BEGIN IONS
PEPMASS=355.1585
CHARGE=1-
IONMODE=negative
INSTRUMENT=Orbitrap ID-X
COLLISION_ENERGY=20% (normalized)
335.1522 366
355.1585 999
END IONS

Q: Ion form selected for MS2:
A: [M-H]-
Q: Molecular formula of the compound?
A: C16H22F2N4O3
Q: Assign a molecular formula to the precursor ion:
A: C16H21F2N4O3-
Q: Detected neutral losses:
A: FH (hydrogen fluoride) to 335.1522
Q: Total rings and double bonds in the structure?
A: 7
Q: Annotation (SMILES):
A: O=C(Nc1ccn(CC(=O)N2CCOCC2)n1)C1CCC(F)(F)CC1
